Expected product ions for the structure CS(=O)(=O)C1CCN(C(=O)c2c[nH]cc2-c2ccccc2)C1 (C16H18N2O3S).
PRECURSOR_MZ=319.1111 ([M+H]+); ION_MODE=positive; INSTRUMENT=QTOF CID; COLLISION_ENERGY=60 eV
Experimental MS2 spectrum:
Large (> 30 %): 115.0548 / 142.0656 [C10H8N+]
Medium (5–30 %): 170.0609 [C11H8NO+]
Small (≤ 5 %): 89.0392 / 140.0504 [C10H6N+] / 141.0578
CCS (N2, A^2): 171.4
